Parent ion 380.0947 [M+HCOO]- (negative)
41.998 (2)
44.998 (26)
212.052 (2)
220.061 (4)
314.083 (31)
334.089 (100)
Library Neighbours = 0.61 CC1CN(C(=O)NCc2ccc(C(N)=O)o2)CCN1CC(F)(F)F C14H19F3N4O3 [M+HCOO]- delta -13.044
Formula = C17H15F2NO4
Precursor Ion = C18H16F2NO6-
Smiles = CC(O)(CNC(=O)c1ccc(F)cc1F)c1ccc2c(c1)OCO2
Instrument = Orbitrap ID-X
Collision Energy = NCE 20
